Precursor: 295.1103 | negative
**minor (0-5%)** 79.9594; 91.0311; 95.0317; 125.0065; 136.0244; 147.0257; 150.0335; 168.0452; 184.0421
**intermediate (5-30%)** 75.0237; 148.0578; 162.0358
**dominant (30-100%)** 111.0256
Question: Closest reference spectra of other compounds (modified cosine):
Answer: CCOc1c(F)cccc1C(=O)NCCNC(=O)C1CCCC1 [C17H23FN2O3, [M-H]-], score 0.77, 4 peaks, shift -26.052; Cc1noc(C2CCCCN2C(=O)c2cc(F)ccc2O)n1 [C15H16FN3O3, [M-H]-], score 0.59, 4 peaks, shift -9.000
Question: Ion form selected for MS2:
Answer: [M-H]-
Question: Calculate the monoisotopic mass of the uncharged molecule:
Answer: 296.1172
Question: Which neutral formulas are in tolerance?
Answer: C14H17FN2O4 (+1.2 ppm), C9H21ClN6OS (-3.5 ppm), C12H17ClN6O (+7.9 ppm), C22H16O (-8.6 ppm); 33 CHNOPSFCl formulas within 10 ppm
Question: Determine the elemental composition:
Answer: C14H17FN2O4
Question: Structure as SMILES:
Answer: c1ccc(F)c(OCC)c1C(=O)N1CCC(O)(C(N)=O)C1
Question: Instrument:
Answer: Bruker timsTOF Pro 2
Question: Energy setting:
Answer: 60 eV
Question: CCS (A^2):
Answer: 165.9
